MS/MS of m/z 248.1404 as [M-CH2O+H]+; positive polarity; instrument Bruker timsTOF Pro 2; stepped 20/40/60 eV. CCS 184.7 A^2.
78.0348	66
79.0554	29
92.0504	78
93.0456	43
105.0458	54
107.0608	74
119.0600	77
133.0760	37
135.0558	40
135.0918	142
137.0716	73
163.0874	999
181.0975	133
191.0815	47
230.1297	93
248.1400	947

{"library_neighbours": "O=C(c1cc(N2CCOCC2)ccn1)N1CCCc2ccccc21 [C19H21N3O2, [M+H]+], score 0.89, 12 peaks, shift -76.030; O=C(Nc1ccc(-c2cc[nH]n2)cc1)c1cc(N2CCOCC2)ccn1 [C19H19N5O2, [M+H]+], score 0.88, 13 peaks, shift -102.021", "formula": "C14H19N3O3", "neutral_losses": "H2O (water) to 230.1297", "smiles": "CN(C)c1ccc(C(=O)N2CCCC(C(=O)O)C2)cn1"}
